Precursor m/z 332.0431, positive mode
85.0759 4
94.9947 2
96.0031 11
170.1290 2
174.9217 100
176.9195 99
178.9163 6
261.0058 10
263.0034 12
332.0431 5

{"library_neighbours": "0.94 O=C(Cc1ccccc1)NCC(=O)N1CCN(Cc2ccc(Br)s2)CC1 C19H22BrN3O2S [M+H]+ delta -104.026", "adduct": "[M+H]+", "neutral_mass": "331.0354", "formula": "C12H18BrN3OS", "smiles": "CCNC(=O)N1CCC(NCc2sccc2Br)C1", "name": "3-{[(3-bromothiophen-2-yl)methyl]amino}-N-ethylpyrrolidine-1-carboxamide", "instrument": "Bruker timsTOF Pro 2", "collision_energy": "stepped 20/40/60 eV", "ccs": "164.3"}
